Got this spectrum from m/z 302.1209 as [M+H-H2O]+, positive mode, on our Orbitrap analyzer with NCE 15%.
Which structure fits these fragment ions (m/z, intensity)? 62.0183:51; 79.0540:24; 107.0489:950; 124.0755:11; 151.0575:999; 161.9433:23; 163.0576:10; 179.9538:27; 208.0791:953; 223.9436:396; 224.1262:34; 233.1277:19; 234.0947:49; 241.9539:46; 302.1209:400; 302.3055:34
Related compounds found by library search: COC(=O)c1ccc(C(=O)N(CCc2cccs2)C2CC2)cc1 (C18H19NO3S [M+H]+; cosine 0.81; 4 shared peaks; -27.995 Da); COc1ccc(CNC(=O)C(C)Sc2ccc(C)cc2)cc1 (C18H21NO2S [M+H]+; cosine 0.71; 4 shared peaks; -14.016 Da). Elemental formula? C17H21NO3S. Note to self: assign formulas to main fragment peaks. 234.0947 C13H16NOS+; 208.0791 C11H14NOS+; 151.0575 C9H11S+; 107.0489 C7H7O+. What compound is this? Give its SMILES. O=C(NCCC(O)c1ccco1)C1(c2cccs2)CCCC1.
